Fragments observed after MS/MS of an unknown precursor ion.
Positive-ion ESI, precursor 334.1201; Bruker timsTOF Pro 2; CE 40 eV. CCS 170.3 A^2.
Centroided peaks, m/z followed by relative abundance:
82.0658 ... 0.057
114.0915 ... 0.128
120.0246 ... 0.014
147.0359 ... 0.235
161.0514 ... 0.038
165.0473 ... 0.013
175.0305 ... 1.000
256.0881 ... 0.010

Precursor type [M+H]+; M(neutral) = 334.1201 - 1.0073 = 333.1128 Da.
Candidates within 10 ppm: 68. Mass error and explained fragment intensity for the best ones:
C16H16FN3O4 +1.0 ppm, 100%
C10H20N7O2PS -2.6 ppm, 100%
C10H17FN7O3P +4.1 ppm, 100%
Coverage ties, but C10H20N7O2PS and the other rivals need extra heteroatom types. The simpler C16H16FN3O4 is right (+1.0 ppm; RDBE 10).
Subformula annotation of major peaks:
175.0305 C9H4FN2O+, loss of C7H13NO3
147.0359 C8H4FN2+, loss of C8H13NO4
114.0915 C6H12NO+, loss of C10H5FN2O3
82.0658 C5H8N+, loss of C11H9FN2O4
Spectrum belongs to 1-(7-fluoroquinoxaline-5-carbonyl)-2-(methoxymethyl)pyrrolidine-2-carboxylic acid (C16H16FN3O4); structure given as C1CN(C(=O)c2cc(F)cc3nccnc23)C(COC)(C(=O)O)C1.
